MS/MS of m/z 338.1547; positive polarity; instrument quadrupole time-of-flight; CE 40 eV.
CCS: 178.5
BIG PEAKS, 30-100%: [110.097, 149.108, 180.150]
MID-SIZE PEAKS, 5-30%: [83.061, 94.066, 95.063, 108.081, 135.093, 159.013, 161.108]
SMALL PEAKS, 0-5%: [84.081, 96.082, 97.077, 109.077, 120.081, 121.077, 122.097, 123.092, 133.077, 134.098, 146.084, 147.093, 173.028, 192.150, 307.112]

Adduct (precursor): [M+H]+. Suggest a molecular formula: C16H21ClFN5. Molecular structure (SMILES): N(CC1CCCN(C)C1c1cncn1C)c1ncc(Cl)cc1F.
